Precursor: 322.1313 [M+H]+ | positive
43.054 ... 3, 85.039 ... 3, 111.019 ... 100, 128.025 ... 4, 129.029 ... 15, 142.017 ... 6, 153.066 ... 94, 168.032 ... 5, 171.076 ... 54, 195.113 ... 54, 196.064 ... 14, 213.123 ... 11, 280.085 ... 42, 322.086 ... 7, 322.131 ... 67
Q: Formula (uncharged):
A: C16H20ClN3O2
Q: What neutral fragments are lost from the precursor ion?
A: C3H6 (propene) to 280.085
Q: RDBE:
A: 8
Q: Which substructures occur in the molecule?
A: amide; benzene ring; pyrazole; aryl chloride
Q: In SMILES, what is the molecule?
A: CCCOc1nn(CCC)cc1C(=O)Nc1ccccc1Cl
Q: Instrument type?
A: Orbitrap ID-X
Q: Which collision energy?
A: stepped or merged NCE 20/30/60
